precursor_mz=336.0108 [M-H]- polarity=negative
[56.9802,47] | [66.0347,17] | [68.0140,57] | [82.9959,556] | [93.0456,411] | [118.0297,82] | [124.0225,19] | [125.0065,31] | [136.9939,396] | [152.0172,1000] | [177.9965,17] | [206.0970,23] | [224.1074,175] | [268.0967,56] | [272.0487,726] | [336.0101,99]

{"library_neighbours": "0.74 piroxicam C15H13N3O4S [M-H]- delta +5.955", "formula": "C13H11N3O4S2", "fragments": "272.0487 C13H10N3O2S-; 152.0172 C7H6NOS-; 136.9939 C6H3NOS-; 93.0456 C5H5N2-; 82.9959 C4H3S-", "class": "Carboxylic acids and derivatives / Amino acids, peptides, and analogues", "groups": "amide; sulfonamide; pyridine; thiophene", "name": "tenoxicam", "smiles": "CN1C(C(=O)Nc2ccccn2)=C(O)c2sccc2S1(=O)=O", "instrument": "Orbitrap ID-X, MSn scans merged into one pseudo-MS2", "collision_energy": "stepped or merged NCE 15/20/40/60"}
